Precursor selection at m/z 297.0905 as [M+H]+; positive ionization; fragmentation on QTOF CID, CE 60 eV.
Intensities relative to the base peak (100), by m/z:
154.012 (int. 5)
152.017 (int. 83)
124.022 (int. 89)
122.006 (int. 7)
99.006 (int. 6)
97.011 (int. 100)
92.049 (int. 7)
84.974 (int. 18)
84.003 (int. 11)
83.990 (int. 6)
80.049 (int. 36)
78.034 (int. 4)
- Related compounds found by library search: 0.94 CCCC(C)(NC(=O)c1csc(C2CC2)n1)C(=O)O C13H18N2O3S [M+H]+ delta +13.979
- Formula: C13H16N2O4S
- Assign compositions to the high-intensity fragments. 152.017 C7H6NOS+; 124.022 C6H6NS+; 80.049 C5H6N+
- Connectivity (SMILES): O=C(O)CC1CN(C(=O)c2csc(C3CC3)n2)CCO1
